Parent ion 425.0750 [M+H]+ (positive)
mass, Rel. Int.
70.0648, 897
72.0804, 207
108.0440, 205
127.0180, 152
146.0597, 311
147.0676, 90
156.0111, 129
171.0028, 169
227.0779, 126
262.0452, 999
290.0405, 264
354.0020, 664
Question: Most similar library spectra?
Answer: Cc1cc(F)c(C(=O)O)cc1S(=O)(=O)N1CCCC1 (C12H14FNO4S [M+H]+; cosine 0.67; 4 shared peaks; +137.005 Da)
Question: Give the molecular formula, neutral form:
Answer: C19H21ClN2O3S2
Question: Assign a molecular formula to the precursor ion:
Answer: C19H22ClN2O3S2+
Question: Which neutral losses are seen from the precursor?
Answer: C4H9N (pyrrolidine) to 354.0020
Question: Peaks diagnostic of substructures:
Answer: 70.0648 = pyrrolinium (proline/pyrrolidine immonium)
Question: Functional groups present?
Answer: amide, sulfonamide, thioether, benzene ring, pyrrolidine, aryl chloride
Question: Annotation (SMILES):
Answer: CC(Sc1ccc(Cl)cc1)C(=O)Nc1ccc(S(=O)(=O)N2CCCC2)cc1
Question: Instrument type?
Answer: Orbitrap ID-X
Question: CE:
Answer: 30% (normalized)
